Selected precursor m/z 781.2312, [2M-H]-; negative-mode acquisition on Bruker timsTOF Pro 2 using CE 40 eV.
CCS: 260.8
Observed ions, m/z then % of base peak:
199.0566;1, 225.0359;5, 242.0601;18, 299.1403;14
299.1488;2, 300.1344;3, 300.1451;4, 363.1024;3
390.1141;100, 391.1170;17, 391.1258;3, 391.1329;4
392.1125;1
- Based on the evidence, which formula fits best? C18H21N3O5S
- Note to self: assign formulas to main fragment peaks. 299.1403 C17H19N2O3-, 242.0601 C9H12N3O3S-
- Structure, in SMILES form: CC(NC(=O)NCCc1ccc2c(c1)OCO2)c1cccc(S(N)(=O)=O)c1
- Can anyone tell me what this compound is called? 3-[2-(1,3-dioxaindan-5-yl)ethyl]-1-[1-(3-sulfamoylphenyl)ethyl]urea
